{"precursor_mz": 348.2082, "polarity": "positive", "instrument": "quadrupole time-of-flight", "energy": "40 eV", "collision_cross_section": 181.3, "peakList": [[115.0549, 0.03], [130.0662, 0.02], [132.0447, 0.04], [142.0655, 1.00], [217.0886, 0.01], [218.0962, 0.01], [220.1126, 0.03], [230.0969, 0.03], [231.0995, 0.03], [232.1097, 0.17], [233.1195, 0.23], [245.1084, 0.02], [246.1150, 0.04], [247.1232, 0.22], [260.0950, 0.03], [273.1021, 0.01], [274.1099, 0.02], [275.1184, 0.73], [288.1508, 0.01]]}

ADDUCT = [M+H]+
PRECURSOR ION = C22H26N3O+
FORMULA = C22H25N3O
RDBE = 12
GROUPS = amide, aniline nitrogen, benzene ring, pyridine
SMILES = Cc1ccc(NCc2cnc3ccccc3c2)cc1C(=O)N(C)C(C)C
